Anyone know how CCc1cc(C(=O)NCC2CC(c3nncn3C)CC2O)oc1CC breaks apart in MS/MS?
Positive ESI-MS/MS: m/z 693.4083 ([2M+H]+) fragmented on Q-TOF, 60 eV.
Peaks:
(151.0758;49) C9H11O2+; (162.1031;56) C9H12N3+; (180.1130;5) C9H14N3O+; (205.1093;76) C10H13N4O+; (223.1211;12); (311.1885;8) C18H23N4O+; (329.1984;100) C18H25N4O2+; (347.2087;57) C18H27N4O3+
